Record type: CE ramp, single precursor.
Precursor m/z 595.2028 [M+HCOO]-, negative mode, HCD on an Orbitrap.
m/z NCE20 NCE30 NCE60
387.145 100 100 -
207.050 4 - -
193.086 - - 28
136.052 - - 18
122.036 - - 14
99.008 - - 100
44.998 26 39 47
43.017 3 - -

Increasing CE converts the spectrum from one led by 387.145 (C21H23O7-) to one led by 99.008 (C4H3O3-).
fragments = 387.145 C21H23O7-, 193.086 C11H13O3-, 136.052 C8H8O2-, 122.036 C7H6O2-, 99.008 C4H3O3-, 44.998 CHO2-
formula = C27H34O12
class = Lignans, neolignans and related compounds > Lignan glycosides
np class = Shikimates and Phenylpropanoids; Lignans; Dibenzylbutyrolactone lignans
smiles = COc1ccc(CC2COC(=O)C2(O)Cc2ccc(OC3OC(CO)C(O)C(O)C3O)c(OC)c2)cc1OC
name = Tracheloside
